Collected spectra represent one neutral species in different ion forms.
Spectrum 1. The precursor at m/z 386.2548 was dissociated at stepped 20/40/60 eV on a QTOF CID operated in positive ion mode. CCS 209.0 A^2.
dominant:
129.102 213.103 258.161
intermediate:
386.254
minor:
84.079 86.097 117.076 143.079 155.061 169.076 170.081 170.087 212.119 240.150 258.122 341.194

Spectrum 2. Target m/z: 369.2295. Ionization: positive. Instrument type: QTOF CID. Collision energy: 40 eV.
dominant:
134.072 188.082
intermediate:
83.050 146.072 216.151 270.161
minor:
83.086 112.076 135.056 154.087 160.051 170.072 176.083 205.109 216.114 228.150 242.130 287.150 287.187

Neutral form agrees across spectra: 368.2210 from 386.2548 as [M+NH4]+, 368.2222 from 369.2295 as [M+H]+.
Q: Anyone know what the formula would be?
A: C21H28N4O2
Q: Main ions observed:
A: from the [M+H]+ precursor, 270.161 C16H20N3O+; 216.151 C13H18N3+; 188.082 C10H10N3O+; 134.072 C7H8N3+; 83.050 C5H7O+
Q: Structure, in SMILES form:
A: CC1CC1C(=O)NCCC(=O)Nc1nc2ccccc2n1C1CCCCC1
